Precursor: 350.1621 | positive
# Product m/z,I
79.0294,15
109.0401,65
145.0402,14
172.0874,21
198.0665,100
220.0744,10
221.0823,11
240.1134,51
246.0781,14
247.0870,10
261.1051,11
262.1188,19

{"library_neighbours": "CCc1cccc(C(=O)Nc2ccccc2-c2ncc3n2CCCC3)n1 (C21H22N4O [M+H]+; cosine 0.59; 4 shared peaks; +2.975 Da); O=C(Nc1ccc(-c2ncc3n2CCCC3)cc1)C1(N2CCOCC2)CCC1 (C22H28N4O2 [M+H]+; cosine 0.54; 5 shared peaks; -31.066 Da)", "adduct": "[M+H]+", "neutral_mass": "349.1539", "formula": "C19H19N5O2", "smiles": "COc1cncc(C(=O)Nc2ccccc2-c2ncc3n2CCCC3)n1", "instrument": "Bruker timsTOF Pro 2", "collision_energy": "60 eV", "ccs": "183.6"}
